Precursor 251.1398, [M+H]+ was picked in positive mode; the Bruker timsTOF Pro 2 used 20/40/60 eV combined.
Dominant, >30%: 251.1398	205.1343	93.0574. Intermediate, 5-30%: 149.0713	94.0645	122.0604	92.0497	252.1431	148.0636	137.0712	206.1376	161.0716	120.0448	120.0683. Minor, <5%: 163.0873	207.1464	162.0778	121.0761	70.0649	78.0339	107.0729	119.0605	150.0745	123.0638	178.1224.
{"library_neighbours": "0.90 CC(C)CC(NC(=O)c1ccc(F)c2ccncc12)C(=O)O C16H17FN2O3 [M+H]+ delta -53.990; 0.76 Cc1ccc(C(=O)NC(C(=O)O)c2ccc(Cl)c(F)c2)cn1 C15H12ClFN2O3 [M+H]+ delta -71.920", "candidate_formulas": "C13H18N2O3 (+3.1 ppm), C12H23ClO3 (-4.2 ppm), C8H19ClN6O (+6.5 ppm), C13H18F4 (-7.8 ppm); 9 CHNOPSFCl formulas within 10 ppm", "formula": "C13H18N2O3", "fragments": "205.1343 C12H17N2O+; 149.0713 C8H9N2O+; 122.0604 C7H8NO+; 93.0574 C6H7N+; 92.0497 C6H6N+", "neutral_losses": "CH2O2 (formic acid (or H2O + CO)) to 205.1343", "smiles": "Cc1cncc(C(=O)NC(CC(C)C)C(=O)O)c1", "name": "(2R)-4-methyl-2-[(5-methylpyridin-3-yl)formamido]pentanoic acid"}
